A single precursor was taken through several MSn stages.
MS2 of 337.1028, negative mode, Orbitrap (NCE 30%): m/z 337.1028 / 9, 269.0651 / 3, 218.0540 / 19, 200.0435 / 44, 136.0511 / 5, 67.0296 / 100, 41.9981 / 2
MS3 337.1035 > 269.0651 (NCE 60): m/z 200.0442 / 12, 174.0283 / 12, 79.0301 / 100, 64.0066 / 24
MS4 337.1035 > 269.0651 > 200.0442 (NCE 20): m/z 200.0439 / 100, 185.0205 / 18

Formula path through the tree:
C14H12F3N6O- -(C3H4N2)-> C11H8F3N4O- -(C3H3NO)-> C8H5F3N3-
Note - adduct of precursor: [M-H]-. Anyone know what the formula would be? C14H13F3N6O. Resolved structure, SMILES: Cn1nc(C(F)(F)F)c2cc(C(=O)NCCn3cccn3)cnc21.
